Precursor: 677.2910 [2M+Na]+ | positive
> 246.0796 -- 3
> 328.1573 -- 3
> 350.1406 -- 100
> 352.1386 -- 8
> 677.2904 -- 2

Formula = C16H25NO4S
Fragments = 350.1406 C16H25NNaO4S+, 246.0796 C10H16NO4S+
Rdbe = 5
Smiles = CCN(C1CCCCC1)S(=O)(=O)c1cc(OC)ccc1OC
Instrument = Bruker timsTOF Pro 2
Collision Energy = 20/40/60 eV combined
Ccs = 261.9
